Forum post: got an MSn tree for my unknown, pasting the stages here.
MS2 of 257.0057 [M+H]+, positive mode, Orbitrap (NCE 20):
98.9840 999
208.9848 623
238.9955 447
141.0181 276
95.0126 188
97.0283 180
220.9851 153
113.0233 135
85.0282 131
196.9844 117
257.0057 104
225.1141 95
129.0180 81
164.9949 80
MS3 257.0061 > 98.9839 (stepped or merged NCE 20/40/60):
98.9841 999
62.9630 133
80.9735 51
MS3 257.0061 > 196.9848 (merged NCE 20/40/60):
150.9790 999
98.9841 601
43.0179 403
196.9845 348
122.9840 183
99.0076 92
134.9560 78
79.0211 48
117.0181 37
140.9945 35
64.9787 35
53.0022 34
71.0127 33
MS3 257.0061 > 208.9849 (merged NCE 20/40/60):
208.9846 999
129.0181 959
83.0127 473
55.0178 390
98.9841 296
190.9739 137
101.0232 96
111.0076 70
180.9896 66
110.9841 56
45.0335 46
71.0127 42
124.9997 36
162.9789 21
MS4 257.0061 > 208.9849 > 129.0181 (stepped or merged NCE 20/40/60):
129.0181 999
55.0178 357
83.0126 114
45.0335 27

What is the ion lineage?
C6H10O9P+ -(C6H6O5)-> H4O4P+
C6H10O9P+ -(C2H4O2)-> C4H6O7P+
C6H10O9P+ -(CH4O2)-> C5H6O7P+ -(HO3P)-> C5H5O4+
Which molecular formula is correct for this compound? C6H9O9P. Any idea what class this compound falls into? Dihydrofurans / Furanones. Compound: L-Ascorbic acid 2-phosphate. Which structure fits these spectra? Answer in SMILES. O=C1OC(C(O)CO)C(O)=C1OP(=O)(O)O.
